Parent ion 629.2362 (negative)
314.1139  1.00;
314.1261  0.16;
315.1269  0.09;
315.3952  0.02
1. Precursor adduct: [2M-H]-
2. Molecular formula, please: C16H17N3O4
3. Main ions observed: 314.1139 C16H16N3O4-
4. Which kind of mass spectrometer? Bruker timsTOF Pro 2
5. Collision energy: 20 eV
6. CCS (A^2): 238.9
